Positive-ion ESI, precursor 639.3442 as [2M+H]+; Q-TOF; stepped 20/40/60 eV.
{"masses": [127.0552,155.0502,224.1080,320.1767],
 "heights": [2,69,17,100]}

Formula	C20H21N3O
Fragments	320.1767 C20H22N3O+, 224.1080 C15H14NO+, 155.0502 C11H7O+
Groups	amide; benzene ring; pyrrolidine; pyrazole
Smiles	Cc1n[nH]c(C)c1C1CCCN1C(=O)c1cccc2ccccc12
Name	3,5-dimethyl-4-[1-(naphthalene-1-carbonyl)pyrrolidin-2-yl]-1H-pyrazole
